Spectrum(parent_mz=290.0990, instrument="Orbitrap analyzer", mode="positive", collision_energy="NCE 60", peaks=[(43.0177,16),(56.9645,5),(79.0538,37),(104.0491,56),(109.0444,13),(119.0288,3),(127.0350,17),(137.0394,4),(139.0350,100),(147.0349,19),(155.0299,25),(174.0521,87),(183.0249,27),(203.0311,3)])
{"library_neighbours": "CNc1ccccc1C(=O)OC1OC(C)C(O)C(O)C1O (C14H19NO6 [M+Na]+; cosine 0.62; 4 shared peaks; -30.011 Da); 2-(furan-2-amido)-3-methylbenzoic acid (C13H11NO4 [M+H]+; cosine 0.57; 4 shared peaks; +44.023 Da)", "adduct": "[M+H]+", "formula": "C13H14F3NO3", "smiles": "C(F)(F)(F)C(NC(C)=O)(C(=O)OCC)c1ccccc1"}
